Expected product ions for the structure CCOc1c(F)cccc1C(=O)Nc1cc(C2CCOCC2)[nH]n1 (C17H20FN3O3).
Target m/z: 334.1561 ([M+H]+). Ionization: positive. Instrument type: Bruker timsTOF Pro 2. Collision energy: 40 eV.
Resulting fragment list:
pk 83.0300 4 [C5H4F+]
pk 91.0551 4
pk 111.0245 4 [C6H4FO+]
pk 111.0612 3 [C7H8F+]
pk 139.0197 100 [C7H4FO2+]
pk 139.0560 24 [C8H8FO+]
pk 149.0403 7 [C9H6FO+]
pk 167.0508 9 [C9H8FO2+]
Ion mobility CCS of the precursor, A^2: 173.7
